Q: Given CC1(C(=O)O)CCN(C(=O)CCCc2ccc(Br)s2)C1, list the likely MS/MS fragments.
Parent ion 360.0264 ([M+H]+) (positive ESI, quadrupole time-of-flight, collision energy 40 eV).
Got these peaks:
LARGE, > 30 %: 84.0820 [C5H10N+], 123.0266 [C7H7S+], 124.0356 [C7H8S+], 130.0881 [C6H12NO2+], 174.9213 [C5H4BrS+]
MEDIUM, 5–30 %: 82.0664 [C5H8N+], 92.0647, 112.0775 [C6H10NO+], 128.0705 [C6H10NO2+], 134.0182 [C8H6S+], 144.9625, 152.0311 [C8H8OS+], 153.0378 [C8H9OS+], 156.0661 [C7H10NO3+], 171.0907 [C8H13NO3+], 199.1136, 230.9427, 234.0952 [C13H16NOS+]
Collision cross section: 170.5
